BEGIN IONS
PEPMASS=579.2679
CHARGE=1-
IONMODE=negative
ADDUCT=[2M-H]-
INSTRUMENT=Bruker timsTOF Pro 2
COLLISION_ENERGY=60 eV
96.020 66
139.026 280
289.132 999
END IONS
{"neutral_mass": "290.1379", "formula": "C14H18N4O3", "smiles": "COc1ccc(C(C)(C)C(=O)NCc2n[nH]c(=O)[nH]2)cc1"}
